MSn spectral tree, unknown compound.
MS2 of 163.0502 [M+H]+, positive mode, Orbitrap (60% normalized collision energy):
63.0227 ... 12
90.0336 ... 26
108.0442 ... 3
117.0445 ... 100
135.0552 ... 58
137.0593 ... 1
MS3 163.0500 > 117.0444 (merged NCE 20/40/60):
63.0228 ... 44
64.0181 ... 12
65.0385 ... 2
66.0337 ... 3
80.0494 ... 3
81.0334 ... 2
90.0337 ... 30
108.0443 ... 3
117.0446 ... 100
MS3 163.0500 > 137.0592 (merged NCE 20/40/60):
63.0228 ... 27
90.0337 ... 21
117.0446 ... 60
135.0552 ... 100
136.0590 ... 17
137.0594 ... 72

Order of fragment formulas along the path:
C8H7N2O2+ -(CH2O2)-> C7H5N2+
Formula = C8H6N2O2
Smiles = O=C(O)c1ccc2[nH]ccc2n1
